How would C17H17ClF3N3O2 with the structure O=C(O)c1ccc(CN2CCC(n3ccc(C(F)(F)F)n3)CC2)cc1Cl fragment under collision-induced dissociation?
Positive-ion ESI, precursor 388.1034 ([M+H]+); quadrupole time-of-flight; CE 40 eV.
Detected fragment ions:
| m/z | rel. int. |
|---|---|
| 141.0104 | 19 |
| 169.0052 | 100 |
| 198.0318 | 3 |
| 252.0790 | 64 |
Collision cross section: 184.3
